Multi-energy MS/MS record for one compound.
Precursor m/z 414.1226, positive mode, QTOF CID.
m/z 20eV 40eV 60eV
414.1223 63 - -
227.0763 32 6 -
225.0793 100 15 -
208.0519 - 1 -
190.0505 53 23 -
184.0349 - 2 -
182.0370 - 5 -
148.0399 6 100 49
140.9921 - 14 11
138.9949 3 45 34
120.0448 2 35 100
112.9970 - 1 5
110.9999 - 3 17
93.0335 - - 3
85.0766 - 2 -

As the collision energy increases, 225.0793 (C11H14ClN2O+) gives way to 120.0448 (C7H6NO+) as the dominant ion.
Adduct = [M+H]+
Formula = C21H20ClN3O4
Smiles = O=C1Nc2ccccc2OC1CC(=O)N1CCN(C(=O)c2cccc(Cl)c2)CC1
